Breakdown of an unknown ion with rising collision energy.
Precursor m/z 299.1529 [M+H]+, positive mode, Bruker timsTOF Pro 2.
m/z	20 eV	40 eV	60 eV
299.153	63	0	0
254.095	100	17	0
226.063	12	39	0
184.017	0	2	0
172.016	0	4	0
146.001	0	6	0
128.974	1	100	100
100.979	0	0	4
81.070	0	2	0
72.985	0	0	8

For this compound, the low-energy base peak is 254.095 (C13H17ClNO2+) and the high-energy base peak is 128.974 (C5H2ClO2+).
Note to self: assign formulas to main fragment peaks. 254.095 C13H17ClNO2+, 226.063 C11H13ClNO2+, 128.974 C5H2ClO2+
Which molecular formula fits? C15H23ClN2O2
Write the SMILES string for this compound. CC1CCCC(CCN(C)C)N1C(=O)c1ccc(Cl)o1
